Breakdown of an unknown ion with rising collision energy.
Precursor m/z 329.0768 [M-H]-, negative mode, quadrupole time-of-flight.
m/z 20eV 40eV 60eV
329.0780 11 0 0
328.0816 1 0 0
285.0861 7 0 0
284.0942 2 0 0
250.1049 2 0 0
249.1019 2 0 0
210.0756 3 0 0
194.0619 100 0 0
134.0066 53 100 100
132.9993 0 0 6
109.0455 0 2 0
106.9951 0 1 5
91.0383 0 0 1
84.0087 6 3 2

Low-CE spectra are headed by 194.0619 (C10H9FNO2-); high-CE spectra are headed by 134.0066 (C7H4NS-).
{"fragments": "194.0619 C10H9FNO2-, 134.0066 C7H4NS-", "formula": "C17H15FN2O2S", "smiles": "O=C(NC(CO)Cc1ccc(F)cc1)c1snc2ccccc12", "name": "N-[1-(4-fluorophenyl)-3-hydroxypropan-2-yl]-2,1-benzothiazole-3-carboxamide"}
